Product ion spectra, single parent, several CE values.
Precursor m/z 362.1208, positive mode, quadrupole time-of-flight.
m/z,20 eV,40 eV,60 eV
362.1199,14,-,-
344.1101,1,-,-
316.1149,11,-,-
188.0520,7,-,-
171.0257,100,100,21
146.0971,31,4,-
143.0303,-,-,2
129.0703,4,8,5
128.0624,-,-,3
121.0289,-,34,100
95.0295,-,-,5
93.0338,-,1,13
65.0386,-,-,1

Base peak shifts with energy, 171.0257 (C8H5F2O2+) first, then 121.0289 (C7H5O2+) at the top of the ramp.
adduct	[M+H]+
fragments	316.1149 C18H16F2NO2+, 171.0257 C8H5F2O2+, 121.0289 C7H5O2+, 93.0338 C6H5O+
formula	C19H17F2NO4
smiles	O=C(O)C1CCC(c2ccccc2)N1C(=O)c1ccc(OC(F)F)cc1
name	(5S)-1-[4-(difluoromethoxy)benzoyl]-5-phenylpyrrolidine-2-carboxylic acid
